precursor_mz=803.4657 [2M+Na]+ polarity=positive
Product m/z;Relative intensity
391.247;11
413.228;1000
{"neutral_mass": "390.2379", "formula": "C19H30N6O3", "instrument": "Bruker timsTOF Pro 2", "collision_energy": "20/40/60 eV combined", "ccs": "269.8"}
